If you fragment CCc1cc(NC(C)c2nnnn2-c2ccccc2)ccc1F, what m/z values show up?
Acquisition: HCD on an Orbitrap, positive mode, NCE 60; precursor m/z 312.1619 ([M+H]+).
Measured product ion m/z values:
92.049:56[C6H6N+] 109.045:87[C7H6F+] 110.053:56[C7H7F+] 118.065:60[C8H8N+] 119.060:46 124.056:42[C7H7FN+] 136.056:371[C8H7FN+] 137.063:636[C8H8FN+] 138.071:326[C8H9FN+] 150.071:35[C9H9FN+] 151.079:228[C9H10FN+] 166.103:999[C10H13FN+]
